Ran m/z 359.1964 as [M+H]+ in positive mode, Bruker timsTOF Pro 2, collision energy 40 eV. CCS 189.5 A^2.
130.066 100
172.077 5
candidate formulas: C20H26N2O4 (-0.4 ppm), C15H26F4N2O3 (+3.3 ppm), C13H23FN8O3 (+3.9 ppm); 54 CHNOPSFCl formulas within 10 ppm
formula: C20H26N2O4
precursor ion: C20H27N2O4+
fragments: 172.077 C11H10NO+, 130.066 C9H8N+
smiles: CC(C)CC(CNC(=O)CC1c2ccccc2C=CN1C(C)=O)C(=O)O
